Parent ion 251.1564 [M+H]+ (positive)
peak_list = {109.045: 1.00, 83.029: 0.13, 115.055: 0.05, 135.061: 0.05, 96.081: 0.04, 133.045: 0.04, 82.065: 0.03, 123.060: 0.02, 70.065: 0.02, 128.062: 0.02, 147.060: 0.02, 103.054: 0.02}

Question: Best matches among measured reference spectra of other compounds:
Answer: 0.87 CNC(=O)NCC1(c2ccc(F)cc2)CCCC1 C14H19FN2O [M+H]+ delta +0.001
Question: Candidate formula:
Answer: C14H19FN2O
Question: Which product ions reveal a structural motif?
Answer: 109.045 = fluorobenzyl
Question: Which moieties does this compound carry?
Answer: amide; tertiary amine; benzene ring; piperidine; aryl fluoride
Question: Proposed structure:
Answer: NC(=O)CN1CCC(Cc2ccccc2F)CC1
Question: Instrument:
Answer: Bruker timsTOF Pro 2
Question: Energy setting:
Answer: 60 eV
Question: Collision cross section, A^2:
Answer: 160.5
